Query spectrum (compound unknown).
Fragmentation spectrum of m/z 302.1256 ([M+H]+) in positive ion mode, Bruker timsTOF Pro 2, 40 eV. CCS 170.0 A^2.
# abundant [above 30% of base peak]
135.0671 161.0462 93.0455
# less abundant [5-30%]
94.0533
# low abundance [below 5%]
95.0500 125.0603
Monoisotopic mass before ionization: 301.1175. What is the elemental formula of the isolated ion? C14H16N5O3+. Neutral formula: C14H15N5O3. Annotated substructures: methoxy, urea, pyridine, furan. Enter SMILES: COCC(NC(=O)Nc1nnc2ccccn12)c1ccco1.
